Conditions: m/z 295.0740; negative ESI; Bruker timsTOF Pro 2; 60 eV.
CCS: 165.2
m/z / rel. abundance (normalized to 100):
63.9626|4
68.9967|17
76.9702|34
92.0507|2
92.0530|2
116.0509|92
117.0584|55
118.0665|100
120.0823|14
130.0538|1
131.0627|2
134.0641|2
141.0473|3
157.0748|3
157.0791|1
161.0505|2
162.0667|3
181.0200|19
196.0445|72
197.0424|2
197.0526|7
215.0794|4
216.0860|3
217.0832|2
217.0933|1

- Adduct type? [M-H]-
- Possible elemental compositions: C19H11F3 (0.0 ppm), C11H15F3N2O2S (+2.2 ppm), C16H12F4O (-3.9 ppm), C7H15F3N2O7 (-6.3 ppm), C17H13FN2S (+9.9 ppm); 47 CHNOPSFCl formulas within 10 ppm
- Give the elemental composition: C11H15F3N2O2S
- Write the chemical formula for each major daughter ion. 196.0445 C9H10NO2S-; 118.0665 C8H8N-; 117.0584 C8H7N-; 116.0509 C8H6N-; 76.9702 CHO2S-
- Report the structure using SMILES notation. CC(NCC(F)(F)F)c1cccc(NS(C)(=O)=O)c1
